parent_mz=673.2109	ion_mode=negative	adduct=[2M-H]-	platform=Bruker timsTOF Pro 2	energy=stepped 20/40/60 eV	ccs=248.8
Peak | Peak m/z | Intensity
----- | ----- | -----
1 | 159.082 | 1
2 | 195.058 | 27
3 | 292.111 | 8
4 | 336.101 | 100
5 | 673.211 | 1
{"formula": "C17H20ClNO4", "precursor_ion": "C34H39Cl2N2O8-", "fragments": "336.101 C17H19ClNO4-, 292.111 C16H19ClNO2-, 195.058 C11H12ClO-", "smiles": "O=C(O)C1CCN(C(=O)C2(c3ccc(Cl)cc3)CCOCC2)C1", "name": "1-[4-(4-chlorophenyl)oxane-4-carbonyl]pyrrolidine-3-carboxylic acid"}
